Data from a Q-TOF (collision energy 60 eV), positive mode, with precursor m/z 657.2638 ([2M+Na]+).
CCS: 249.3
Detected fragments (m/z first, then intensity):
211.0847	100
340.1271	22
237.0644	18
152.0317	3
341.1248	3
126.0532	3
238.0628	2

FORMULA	C16H19N3O4
SMILES	Cn1c(=O)c(CNC(=O)NCCCC(=O)O)cc2ccccc21
